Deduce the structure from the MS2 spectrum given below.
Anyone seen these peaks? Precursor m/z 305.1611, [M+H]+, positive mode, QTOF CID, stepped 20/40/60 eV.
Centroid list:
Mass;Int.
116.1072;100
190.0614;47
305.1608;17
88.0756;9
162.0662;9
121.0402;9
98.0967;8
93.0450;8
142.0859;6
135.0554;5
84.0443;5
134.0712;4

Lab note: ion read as [M+H]+, so M = 305.1611 - 1.0073 = 304.1538 Da.
Mass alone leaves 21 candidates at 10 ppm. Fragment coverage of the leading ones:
C15H20N4O3 +0.9 ppm, 100%
C13H25N2O4P -4.5 ppm, 94%
C14H25ClN2O3 -5.1 ppm, 90%
C13H19F3N4O +9.0 ppm, 96%
C11H16N10O +9.8 ppm, 100%
C15H20N4O3 or C11H16N10O? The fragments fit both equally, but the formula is C15H20N4O3 (+0.9 ppm, RDBE 8).
My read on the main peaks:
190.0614 C9H8N3O2+, loss of C6H13NO
162.0662 C8H8N3O+, loss of C7H13NO2
121.0402 C6H5N2O+, loss of C9H16N2O2
116.1072 C6H14NO+, loss of C9H7N3O2
88.0756 C4H10NO+, loss of C11H11N3O2
Candidate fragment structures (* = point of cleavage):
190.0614 *C(=O)Nc1cn(C)nc1-c1ccco1
162.0662 *Nc1cn(C)nc1-c1ccco1
116.1072 *N1CCCOCC1C
Here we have N-[3-(furan-2-yl)-1-methyl-1H-pyrazol-4-yl]-3-methyl-1,4-oxazepane-4-carboxamide, C15H20N4O3, whose SMILES is CC1COCCCN1C(=O)Nc1cn(C)nc1-c1ccco1.
